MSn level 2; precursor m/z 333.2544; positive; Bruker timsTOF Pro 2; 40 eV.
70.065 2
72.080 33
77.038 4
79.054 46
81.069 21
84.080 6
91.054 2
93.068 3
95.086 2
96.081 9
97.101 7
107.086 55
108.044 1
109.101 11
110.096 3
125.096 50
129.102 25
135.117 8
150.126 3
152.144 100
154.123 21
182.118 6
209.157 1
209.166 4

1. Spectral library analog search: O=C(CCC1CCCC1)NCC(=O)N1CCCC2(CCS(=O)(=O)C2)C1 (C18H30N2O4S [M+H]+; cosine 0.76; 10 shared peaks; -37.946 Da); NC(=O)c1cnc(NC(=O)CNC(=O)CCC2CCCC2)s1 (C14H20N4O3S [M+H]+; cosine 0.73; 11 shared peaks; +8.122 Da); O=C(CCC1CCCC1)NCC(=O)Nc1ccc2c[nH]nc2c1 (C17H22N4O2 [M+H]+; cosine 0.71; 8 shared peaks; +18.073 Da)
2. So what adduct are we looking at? [M+H-H2O]+
3. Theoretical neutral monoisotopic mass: 350.2569
4. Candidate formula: C20H34N2O3
5. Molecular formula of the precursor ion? C20H33N2O2+
6. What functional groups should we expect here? amide; morpholine
7. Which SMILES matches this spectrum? N1(C(=O)CNC(=O)CCC2CCCC2)CC(C)(C)OC2(CCCC2)C1
8. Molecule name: 3-cyclopentyl-N-(2-{7,7-dimethyl-6-oxa-9-azaspiro[4.5]decan-9-yl}-2-oxoethyl)propanamide
